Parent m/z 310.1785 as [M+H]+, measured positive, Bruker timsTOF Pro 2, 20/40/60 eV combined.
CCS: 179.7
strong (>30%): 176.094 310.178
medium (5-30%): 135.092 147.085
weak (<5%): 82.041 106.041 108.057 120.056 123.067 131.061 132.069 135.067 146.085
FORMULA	C16H19N7
SMILES	C1C(c2nc(C)cc(C)n2)CN1c1cc(C)nc2nc(C)nn12
